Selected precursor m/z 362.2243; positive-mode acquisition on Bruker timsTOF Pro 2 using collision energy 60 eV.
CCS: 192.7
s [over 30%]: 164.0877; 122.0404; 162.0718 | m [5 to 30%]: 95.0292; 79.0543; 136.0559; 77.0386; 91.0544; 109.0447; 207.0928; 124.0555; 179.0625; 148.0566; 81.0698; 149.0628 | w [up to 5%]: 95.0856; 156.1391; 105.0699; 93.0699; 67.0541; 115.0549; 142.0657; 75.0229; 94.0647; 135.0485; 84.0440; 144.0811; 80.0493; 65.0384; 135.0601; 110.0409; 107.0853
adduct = [M+H]+
neutral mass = 361.2166
formula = C20H28FN3O2
rdbe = 8
groups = methoxy, aniline nitrogen, urea, benzene ring, pyrrolidine, aryl fluoride
smiles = COCC1(C2CCC2)CN(C(=O)NC2CCN(c3ccc(F)cc3)C2)C1
